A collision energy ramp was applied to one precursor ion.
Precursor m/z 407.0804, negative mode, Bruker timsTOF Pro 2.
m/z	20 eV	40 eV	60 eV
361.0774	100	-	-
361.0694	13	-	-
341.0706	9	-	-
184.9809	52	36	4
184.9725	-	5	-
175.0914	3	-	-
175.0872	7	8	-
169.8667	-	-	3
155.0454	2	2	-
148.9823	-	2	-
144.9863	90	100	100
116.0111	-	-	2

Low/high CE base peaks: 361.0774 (C18H15ClFN2O3-) / 144.9863 (C6H3ClFO-).
Identify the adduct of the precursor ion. [M+HCOO]-
Annotate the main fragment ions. 361.0774 C18H15ClFN2O3-, 184.9809 C8H3ClFO2-, 144.9863 C6H3ClFO-
What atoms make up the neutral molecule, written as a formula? C18H16ClFN2O3
Suggested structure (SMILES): NC(=O)c1cccc2c1CCCN2C(=O)COc1ccc(F)cc1Cl
